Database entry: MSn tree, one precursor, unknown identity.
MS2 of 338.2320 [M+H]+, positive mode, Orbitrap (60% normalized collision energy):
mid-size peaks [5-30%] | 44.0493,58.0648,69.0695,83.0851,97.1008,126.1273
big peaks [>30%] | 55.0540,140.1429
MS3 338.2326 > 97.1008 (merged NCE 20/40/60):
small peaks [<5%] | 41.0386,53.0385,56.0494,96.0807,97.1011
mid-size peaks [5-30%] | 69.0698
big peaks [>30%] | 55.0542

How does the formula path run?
C19H32NO4+ -(C12H19NO4)-> C7H13+
1. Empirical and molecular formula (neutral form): C19H31NO4
2. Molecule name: 1-[2-[2-(2,6-dimethoxyphenoxy)ethoxy]ethyl]-3,5-dimethylpiperidine
3. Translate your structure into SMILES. c1ccc(OC)c(OCCOCCN2CC(C)CC(C)C2)c1OC
